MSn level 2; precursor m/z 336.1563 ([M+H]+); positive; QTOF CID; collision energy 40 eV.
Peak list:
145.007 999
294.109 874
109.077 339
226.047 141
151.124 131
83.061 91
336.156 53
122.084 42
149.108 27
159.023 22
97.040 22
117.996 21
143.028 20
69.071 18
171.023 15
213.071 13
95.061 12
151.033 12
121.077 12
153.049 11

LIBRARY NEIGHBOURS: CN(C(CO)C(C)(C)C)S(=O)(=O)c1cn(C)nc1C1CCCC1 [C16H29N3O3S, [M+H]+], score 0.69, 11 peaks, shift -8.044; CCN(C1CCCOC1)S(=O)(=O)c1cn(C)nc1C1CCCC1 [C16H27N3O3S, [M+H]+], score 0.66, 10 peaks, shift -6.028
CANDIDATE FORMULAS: C14H23F2N3O2S (+3.3 ppm), C12H25F3NO4P (+5.1 ppm), C9H24ClF2N7S (+5.9 ppm), C14H20F3N3O3 (+10.0 ppm); 42 CHNOPSFCl formulas within 10 ppm
FORMULA: C14H23F2N3O2S
SMILES: CC(C)N(CC(F)F)S(=O)(=O)c1cn(C)nc1C1CCCC1
